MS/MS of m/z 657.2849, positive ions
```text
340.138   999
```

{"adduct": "[2M+Na]+", "neutral_mass": "317.1488", "formula": "C15H19N5O3", "fragments": "340.138 C15H19N5NaO3+", "rdbe": "9", "instrument": "Bruker timsTOF Pro 2", "collision_energy": "40 eV", "ccs": "249.5"}
